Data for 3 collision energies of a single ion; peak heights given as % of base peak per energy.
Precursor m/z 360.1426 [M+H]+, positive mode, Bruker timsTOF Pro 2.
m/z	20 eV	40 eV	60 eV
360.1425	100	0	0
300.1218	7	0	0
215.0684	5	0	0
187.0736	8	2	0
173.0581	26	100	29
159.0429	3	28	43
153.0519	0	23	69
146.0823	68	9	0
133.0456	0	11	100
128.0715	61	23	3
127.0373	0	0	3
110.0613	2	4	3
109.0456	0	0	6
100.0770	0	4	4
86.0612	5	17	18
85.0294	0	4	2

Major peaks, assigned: 173.0581 C9H8F3+, 146.0823 C6H12NO3+, 128.0715 C6H10NO2+, 86.0612 C4H8NO+. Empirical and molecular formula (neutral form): C17H20F3NO4. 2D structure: CC(CC(=O)N1CCOC(CC(=O)O)C1)c1ccc(C(F)(F)F)cc1.
